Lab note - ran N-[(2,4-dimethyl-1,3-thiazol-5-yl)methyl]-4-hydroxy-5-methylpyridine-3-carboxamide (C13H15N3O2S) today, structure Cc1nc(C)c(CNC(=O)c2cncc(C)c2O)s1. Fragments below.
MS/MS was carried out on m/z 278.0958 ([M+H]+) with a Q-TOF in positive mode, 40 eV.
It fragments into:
peak_mz 126.038 | intensity 100.0 | label C6H8NS+; peak_mz 136.040 | intensity 77.8 | label C7H6NO2+; peak_mz 85.011 | intensity 31.6; peak_mz 92.050 | intensity 5.1 | label C6H6N+; peak_mz 108.045 | intensity 4.8 | label C6H6NO+
peak_mz 169.044 | intensity 4.8 | label C7H9N2OS+; peak_mz 102.038 | intensity 4.0; peak_mz 114.038 | intensity 3.1 | label C5H8NS+
